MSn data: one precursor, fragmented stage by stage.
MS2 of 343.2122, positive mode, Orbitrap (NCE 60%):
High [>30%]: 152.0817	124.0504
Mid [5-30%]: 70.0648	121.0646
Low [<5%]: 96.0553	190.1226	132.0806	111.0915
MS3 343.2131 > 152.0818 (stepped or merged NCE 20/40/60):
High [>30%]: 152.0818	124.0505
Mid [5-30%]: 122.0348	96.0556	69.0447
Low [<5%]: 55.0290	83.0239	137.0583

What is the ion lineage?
C19H27N4O2+ -(C12H17NO)-> C7H10N3O+
1. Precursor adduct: [M+H]+
2. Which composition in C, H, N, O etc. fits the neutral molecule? C19H26N4O2
3. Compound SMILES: O(C)c1cccc(CC2CCCN2C(=O)Nc2cc(CC)nn2C)c1
